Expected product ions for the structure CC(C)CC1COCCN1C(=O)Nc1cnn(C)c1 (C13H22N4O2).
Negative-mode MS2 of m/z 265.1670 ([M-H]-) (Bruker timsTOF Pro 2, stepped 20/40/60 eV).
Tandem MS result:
95.0254,6;
96.0561,5;
107.0120,8;
112.1125,23;
122.0350,30;
142.1235,69;
165.0772,4;
265.1672,100
CCS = 168.7
